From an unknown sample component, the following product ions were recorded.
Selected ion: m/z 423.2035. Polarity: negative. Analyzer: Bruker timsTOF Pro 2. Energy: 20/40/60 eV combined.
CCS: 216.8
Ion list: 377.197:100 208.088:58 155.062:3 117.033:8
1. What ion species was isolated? [M+HCOO]-
2. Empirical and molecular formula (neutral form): C22H26N4O2
3. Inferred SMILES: C(c1ccccc1)n1ncc2cc(C(=O)NCCC3CC(OCC)C3)cnc21
4. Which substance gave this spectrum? 1-benzyl-N-[2-(3-ethoxycyclobutyl)ethyl]-1H-pyrazolo[3,4-b]pyridine-5-carboxamide
